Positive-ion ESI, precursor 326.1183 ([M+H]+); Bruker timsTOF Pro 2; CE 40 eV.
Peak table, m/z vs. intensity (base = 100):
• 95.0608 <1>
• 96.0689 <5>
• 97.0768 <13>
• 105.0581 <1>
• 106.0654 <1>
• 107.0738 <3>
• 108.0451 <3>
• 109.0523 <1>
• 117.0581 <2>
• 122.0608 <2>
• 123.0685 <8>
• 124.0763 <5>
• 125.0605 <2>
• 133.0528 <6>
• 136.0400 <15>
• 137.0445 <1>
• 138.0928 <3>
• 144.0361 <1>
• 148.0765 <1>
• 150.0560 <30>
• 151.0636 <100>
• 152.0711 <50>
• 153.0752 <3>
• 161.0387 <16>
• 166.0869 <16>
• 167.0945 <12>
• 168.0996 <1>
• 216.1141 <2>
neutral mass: 325.1096
precursor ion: C14H20N3O4S+
fragments: 152.0711 C8H10NO2+, 151.0636 C8H9NO2+, 150.0560 C8H8NO2+
formula: C14H19N3O4S
rdbe: 7
groups: methoxy; aniline nitrogen; sulfonamide; benzene ring; pyrazole
smiles: COc1ccc(N(C)S(=O)(=O)c2c(C)n[nH]c2C)c(OC)c1
